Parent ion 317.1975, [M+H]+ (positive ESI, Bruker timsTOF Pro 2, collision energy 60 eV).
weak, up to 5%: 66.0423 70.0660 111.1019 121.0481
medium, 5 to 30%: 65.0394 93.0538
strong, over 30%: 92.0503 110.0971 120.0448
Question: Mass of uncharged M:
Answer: 316.1899
Question: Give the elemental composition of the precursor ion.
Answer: C17H25N4O2+
Question: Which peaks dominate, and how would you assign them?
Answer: 120.0448 C7H6NO+; 110.0971 C7H12N+; 92.0503 C6H6N+
Question: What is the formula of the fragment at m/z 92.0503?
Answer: C6H6N+
Question: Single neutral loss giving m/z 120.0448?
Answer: C10H19N3O
Question: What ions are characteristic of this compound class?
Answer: 70.0660 = pyrrolinium (proline/pyrrolidine immonium)
Question: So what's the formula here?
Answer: C17H24N4O2
Question: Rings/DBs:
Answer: 8
Question: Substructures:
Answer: amide; tertiary amine; pyridine; piperidine; pyrrolidine
Question: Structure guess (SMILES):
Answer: Cc1ccncc1C(=O)N1CCC(N2CCCC2C(N)=O)CC1
Question: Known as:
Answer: 1-[1-(4-methylpyridine-3-carbonyl)piperidin-4-yl]pyrrolidine-2-carboxamide
